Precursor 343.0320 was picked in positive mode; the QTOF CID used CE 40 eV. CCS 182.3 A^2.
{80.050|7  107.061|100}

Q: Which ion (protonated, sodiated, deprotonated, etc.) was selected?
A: [M+H]+
Q: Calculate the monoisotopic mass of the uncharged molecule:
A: 342.0241
Q: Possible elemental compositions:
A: C22H8ClFO (-0.1 ppm), C14H12ClFN2O3S (+1.8 ppm), C7H11F4N2O7P (+2.1 ppm), C14H6N4O7 (+3.1 ppm); 140 CHNOPSFCl formulas within 10 ppm
Q: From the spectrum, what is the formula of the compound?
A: C14H12ClFN2O3S
Q: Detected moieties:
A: amide, aniline nitrogen, sulfonamide, benzene ring, aryl fluoride, aryl chloride
Q: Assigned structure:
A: CC(=O)Nc1ccc(NS(=O)(=O)c2ccc(F)c(Cl)c2)cc1
